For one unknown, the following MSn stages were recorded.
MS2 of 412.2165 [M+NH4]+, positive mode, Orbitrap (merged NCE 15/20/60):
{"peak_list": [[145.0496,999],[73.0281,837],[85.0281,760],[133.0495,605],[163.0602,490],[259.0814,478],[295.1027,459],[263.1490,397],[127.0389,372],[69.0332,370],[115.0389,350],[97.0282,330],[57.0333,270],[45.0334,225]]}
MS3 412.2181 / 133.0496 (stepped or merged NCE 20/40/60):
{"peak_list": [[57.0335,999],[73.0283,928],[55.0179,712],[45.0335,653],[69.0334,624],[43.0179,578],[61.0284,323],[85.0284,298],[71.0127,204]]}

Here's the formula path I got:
C17H34NO10+, minus C12H25NO6 gives C5H9O4+
Q: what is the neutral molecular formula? C17H30O10
Write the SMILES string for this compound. C(=CCCOC1OC(COC2OCC(O)C(O)C2O)C(O)C(O)C1O)CC
Name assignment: (Z)-3-Hexenylvicianoside
